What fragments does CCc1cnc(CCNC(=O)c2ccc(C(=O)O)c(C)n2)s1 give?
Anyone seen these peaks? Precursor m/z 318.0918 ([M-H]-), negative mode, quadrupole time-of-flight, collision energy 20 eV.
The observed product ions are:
BIG PEAKS (>30%) at m/z 135.056 [C7H7N2O-].
MID-SIZE PEAKS (5-30%) at m/z 318.092 [C15H16N3O3S-]; 274.101 [C14H16N3OS-]; 138.038 [C7H8NS-]; 126.038 [C6H8NS-].
Collision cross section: 195.8
